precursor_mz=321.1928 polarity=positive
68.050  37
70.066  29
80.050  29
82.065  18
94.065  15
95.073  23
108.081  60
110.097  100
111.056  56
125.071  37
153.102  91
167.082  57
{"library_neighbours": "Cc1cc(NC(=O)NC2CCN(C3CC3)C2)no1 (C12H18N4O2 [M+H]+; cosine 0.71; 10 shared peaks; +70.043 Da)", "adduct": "[M+H]+", "formula": "C16H24N4O3", "fragments": "167.082 C8H11N2O2+, 153.102 C8H13N2O+, 111.056 C5H7N2O+, 110.097 C7H12N+, 108.081 C7H10N+", "diagnostic_ions": "70.066 = pyrrolinium (proline/pyrrolidine immonium)", "smiles": "CC(C)(C)c1cc(NC(=O)C(=O)NC2CCN(C3CC3)C2)no1", "instrument": "Bruker timsTOF Pro 2", "collision_energy": "60 eV", "ccs": "190.5"}
